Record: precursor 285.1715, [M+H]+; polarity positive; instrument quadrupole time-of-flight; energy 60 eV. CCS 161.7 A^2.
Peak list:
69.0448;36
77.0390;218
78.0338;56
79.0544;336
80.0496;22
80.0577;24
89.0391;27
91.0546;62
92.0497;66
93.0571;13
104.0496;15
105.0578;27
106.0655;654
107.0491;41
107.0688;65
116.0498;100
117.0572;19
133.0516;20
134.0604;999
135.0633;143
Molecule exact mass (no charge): 284.1637. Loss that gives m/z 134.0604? C8H13N3. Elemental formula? C16H20N4O. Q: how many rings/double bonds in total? 9. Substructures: amide, tertiary amine, benzene ring, piperidine, imidazole. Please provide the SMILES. NC(=O)c1cccc(CN2CCCCC2c2ncc[nH]2)c1.
